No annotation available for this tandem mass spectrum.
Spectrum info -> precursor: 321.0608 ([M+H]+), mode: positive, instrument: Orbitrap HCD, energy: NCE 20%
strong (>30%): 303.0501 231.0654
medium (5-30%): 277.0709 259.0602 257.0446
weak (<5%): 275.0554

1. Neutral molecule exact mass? 320.0532
2. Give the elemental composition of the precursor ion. C15H13O8+
3. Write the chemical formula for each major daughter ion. 303.0501 C15H11O7+, 257.0446 C14H9O5+, 231.0654 C13H11O4+
4. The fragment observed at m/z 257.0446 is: C14H9O5+
5. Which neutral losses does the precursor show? H2O (water) to 303.0501
6. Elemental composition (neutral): C15H12O8
7. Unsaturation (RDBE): 10
8. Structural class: Benzenoids > Benzene and substituted derivatives > Benzoic acids and derivatives
9. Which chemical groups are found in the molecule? carboxylic acid; phenol; methoxy; benzene ring
10. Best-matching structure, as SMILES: COc1cc(O)c(C(=O)O)c(-c2c(C)cc(C(=O)O)oc2=O)c1
11. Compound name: alternarian acid
